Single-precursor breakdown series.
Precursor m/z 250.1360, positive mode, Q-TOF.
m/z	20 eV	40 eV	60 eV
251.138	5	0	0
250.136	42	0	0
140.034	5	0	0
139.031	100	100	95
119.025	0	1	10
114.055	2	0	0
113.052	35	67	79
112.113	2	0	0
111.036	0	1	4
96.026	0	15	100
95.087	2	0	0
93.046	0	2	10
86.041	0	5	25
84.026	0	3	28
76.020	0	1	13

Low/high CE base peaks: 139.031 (C6H4FN2O+) / 96.026 (C5H3FN+).
Q: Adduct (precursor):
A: [M+H]+
Q: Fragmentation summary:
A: 139.031 C6H4FN2O+, 113.052 C5H6FN2+, 96.026 C5H3FN+
Q: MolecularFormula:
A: C13H16FN3O
Q: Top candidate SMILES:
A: O=C(Nc1cncc(F)c1)N1CCC12CCCC2
